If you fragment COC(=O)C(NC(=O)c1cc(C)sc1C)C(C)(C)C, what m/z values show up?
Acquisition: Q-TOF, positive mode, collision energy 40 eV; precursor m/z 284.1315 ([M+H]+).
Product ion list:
• ion at 67.0544, 0.030 "C5H7+"
• ion at 77.0389, 0.046 "C6H5+"
• ion at 78.0460, 0.024 "C6H6+"
• ion at 111.0265, 0.189 "C6H7S+"
• ion at 139.0215, 1.000 "C7H7OS+"
• ion at 141.0183, 0.061
